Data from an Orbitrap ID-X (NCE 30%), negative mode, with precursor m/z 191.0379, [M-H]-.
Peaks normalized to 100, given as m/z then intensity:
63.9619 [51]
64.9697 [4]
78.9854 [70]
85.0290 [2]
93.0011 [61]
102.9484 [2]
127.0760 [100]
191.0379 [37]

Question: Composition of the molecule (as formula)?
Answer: C7H12O4S
Question: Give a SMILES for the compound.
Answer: CC1CC(C(=O)O)CCS1(=O)=O
